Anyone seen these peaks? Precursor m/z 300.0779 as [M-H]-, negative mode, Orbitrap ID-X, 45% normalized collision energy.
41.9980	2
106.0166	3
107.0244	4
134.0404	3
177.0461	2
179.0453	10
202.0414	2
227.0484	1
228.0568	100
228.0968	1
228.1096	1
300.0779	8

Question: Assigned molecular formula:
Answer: C15H12FN3O3
Question: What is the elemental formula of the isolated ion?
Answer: C15H11FN3O3-
Question: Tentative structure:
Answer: CCOC(=O)c1cn2cc(-c3ccc(F)cc3)[nH]c(=O)c2n1
